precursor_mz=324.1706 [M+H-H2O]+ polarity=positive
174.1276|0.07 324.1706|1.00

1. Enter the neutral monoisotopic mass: 341.1739
2. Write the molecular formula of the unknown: C19H23N3O3
3. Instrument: Orbitrap ID-X
4. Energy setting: 15% (normalized)
